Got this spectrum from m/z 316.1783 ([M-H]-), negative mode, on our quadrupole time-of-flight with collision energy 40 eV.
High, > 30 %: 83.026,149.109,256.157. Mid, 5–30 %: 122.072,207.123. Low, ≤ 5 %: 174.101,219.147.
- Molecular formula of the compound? C16H23N5O2
- What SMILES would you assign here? Cc1nc(C(C)(C)NC(=O)c2cc(C3CCCCC3)[nH]n2)no1
